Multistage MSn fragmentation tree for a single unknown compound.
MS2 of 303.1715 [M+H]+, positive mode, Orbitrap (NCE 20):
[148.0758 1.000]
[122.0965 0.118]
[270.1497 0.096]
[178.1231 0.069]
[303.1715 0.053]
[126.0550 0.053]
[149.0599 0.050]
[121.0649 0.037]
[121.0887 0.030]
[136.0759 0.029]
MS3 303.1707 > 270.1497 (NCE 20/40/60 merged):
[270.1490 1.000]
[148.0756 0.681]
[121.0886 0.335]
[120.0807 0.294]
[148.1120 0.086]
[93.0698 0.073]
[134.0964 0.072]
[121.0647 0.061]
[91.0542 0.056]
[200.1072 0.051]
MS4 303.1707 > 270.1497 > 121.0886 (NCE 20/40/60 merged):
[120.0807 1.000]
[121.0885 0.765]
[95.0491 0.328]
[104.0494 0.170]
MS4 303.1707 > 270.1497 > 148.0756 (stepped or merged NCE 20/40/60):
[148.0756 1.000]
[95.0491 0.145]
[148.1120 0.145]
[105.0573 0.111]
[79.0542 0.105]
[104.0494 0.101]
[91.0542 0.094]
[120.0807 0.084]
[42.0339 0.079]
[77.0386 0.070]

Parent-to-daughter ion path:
C17H23N2O3+ -(H3NO)-> C17H20NO2+ -(C9H9O2)-> C8H11N+
C17H23N2O3+ -(H3NO)-> C17H20NO2+ -(C8H10O)-> C9H10NO+
{"formula": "C17H22N2O3", "class": "Organic oxygen compounds > Organooxygen compounds > Carbonyl compounds", "np_class": "Polyketides; Linear polyketides", "smiles": "CC(C=CC(=O)NO)=CC(C)C(=O)c1ccc(N(C)C)cc1", "name": "trichostatin A"}
